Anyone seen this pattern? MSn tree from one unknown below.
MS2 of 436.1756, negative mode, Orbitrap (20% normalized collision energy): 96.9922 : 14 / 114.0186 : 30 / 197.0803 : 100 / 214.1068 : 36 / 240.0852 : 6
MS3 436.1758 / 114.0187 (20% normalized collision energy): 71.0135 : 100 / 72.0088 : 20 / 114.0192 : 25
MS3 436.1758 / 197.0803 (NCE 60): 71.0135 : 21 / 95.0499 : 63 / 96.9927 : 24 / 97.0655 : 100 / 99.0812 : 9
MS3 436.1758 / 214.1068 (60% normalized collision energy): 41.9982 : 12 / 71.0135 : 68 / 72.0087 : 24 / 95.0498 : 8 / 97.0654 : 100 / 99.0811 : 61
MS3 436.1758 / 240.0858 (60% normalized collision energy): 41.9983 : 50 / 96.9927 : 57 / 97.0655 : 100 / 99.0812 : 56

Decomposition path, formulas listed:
C25H26NO6-, minus C21H22O3 gives C4H4NO3-
C25H26NO6-, minus C15H10O2 gives C10H16NO4-
C25H26NO6-, minus C14H12O gives C11H14NO5-
{"adduct": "[M-H]-", "formula": "C25H27NO6", "smiles": "O=C(CC(NC(=O)OCC1c2ccccc2-c2ccccc21)C(=O)O)OC1CCCCC1", "name": "Fmoc-Asp(OcHex)-OH"}
